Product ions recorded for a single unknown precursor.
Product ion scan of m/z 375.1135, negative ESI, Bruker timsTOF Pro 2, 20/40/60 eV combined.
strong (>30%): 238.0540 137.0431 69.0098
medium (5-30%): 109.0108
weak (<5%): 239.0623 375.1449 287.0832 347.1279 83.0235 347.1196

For [M-H]- the neutral molecule weighs 375.1135 + 1.0073 = 376.1208.
Only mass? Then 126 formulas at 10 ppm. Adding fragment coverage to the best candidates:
C15H14F2N8O2 0.0 ppm, 99%
C11H19F3N4O7 +0.5 ppm, 99%
C17H20N4O4S +0.7 ppm, 97%
C10H20N10O2S2 -1.2 ppm, 99%
Tie-break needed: C17H20N4O4S = C15H14F2N8O2 on fragment coverage. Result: C17H20N4O4S (+0.7 ppm, RDBE 10).
Assign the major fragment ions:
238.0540 C11H12NO3S-, loss of C6H7N3O
137.0431 C8H9S-, loss of C9H10N4O4
109.0108 C6H5S-, loss of C11H14N4O4
69.0098 C2HN2O-, loss of C15H18N2O3S
Structural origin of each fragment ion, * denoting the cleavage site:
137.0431 *c1cc2c(s1)CCCC2
69.0098 *c1ncon1
Taken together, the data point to N-{2-[3-(1,2,4-oxadiazol-3-yl)morpholin-4-yl]-2-oxoethyl}-4,5,6,7-tetrahydro-1-benzothiophene-2-carboxamide (C17H20N4O4S; O=C(NCC(=O)N1CCOCC1c1ncon1)c1cc2c(s1)CCCC2).
